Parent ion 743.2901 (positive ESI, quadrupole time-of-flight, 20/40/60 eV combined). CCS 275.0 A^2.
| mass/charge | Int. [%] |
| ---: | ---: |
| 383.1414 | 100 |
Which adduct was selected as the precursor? [2M+Na]+. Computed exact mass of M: 360.1508. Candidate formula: C19H24N2O3S.
